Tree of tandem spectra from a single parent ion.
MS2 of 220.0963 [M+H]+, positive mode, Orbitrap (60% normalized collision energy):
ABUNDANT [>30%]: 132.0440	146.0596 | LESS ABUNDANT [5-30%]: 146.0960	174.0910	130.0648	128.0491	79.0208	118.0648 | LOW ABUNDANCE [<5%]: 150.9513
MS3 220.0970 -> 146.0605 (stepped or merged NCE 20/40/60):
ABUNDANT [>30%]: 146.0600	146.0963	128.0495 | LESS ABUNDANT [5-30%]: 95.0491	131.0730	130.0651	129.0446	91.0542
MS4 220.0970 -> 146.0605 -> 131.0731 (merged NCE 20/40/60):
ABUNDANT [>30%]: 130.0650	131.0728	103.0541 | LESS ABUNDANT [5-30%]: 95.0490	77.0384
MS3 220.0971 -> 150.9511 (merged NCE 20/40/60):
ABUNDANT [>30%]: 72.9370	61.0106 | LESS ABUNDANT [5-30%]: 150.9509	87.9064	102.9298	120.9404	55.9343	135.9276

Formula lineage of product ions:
C12H14NO3+ -(C3H6O2)-> C9H8NO+
{"formula": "C12H13NO3", "smiles": "O=C(O)CCC1Cc2ccccc2NC1=O"}
